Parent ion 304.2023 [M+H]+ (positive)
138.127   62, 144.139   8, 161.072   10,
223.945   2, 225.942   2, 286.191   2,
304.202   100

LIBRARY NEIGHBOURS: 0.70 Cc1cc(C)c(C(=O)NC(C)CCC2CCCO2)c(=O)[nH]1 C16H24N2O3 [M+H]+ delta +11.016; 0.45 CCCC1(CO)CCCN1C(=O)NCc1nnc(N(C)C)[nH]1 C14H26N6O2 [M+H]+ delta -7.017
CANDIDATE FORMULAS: C10H25N9S (-1.1 ppm), C17H25N3O2 (+1.1 ppm), C14H26FN3O3 (-2.6 ppm), C12H26ClN7 (+4.0 ppm); 6 CHNOPSFCl formulas within 5 ppm
FORMULA: C17H25N3O2
FRAGMENTS: 161.072 C9H9N2O+, 138.127 C9H16N+
SMILES: c1nc(C(=O)NCC2CCN(C3CC3)CC2)c(OC)cc1C
INSTRUMENT: Orbitrap ID-X
COLLISION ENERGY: NCE 20%
